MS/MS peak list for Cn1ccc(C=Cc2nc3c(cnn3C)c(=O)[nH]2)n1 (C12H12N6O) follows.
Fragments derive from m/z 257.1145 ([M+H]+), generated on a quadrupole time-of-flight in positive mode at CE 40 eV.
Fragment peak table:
S >30%: 107.061 [C6H7N2+] 124.051 134.072 135.056 | M 5-30%: 80.050 119.061 121.077 214.109
